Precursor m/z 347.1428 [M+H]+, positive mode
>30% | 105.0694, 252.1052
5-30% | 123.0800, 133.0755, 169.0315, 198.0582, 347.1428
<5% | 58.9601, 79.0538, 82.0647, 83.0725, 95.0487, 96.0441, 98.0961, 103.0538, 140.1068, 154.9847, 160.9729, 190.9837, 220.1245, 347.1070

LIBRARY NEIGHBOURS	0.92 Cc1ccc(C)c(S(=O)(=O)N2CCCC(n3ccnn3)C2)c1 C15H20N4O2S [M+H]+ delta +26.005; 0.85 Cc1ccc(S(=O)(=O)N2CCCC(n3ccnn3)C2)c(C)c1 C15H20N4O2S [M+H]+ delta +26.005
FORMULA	C18H22N2O3S
FRAGMENTS	252.1052 C13H18NO2S+; 133.0755 C8H9N2+; 105.0694 C8H9+
GROUPS	sulfonamide, benzene ring, pyridine, piperidine
SMILES	Cc1ccc(S(=O)(=O)N2CCCC(Oc3ccncc3)C2)c(C)c1
INSTRUMENT	Orbitrap ID-X
COLLISION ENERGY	stepped or merged NCE 15/20/30/60
